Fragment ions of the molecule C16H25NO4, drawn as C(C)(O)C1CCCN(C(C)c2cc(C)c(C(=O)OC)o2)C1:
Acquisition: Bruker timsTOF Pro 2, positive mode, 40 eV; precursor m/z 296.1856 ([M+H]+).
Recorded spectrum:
77.039 | 15 (C6H5+);
79.055 | 8 (C6H7+);
107.050 | 52 (C7H7O+);
112.113 | 7 (C7H14N+);
130.123 | 6 (C7H16NO+);
139.076 | 11 (C8H11O2+);
167.071 | 100 (C9H11O3+)
